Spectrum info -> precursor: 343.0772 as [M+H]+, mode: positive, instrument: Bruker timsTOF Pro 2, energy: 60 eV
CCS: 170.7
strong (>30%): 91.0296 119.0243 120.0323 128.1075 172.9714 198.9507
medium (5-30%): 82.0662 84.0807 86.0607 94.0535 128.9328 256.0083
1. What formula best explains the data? C13H19BrN4O2
2. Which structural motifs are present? tertiary amine, urea, pyridine, morpholine, aryl bromide
3. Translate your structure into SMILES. CC(CN1CCOCC1)NC(=O)Nc1ccncc1Br
